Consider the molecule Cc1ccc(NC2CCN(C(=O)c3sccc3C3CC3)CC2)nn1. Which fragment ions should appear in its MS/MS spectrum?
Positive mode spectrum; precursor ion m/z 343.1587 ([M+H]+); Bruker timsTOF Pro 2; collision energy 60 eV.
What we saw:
77.039 <14>; 79.055 <25>; 97.012 <4> "C5H5S+"; 110.072 <3> "C5H8N3+"; 123.027 <100> "C7H7S+"; 151.022 <3> "C8H7OS+"
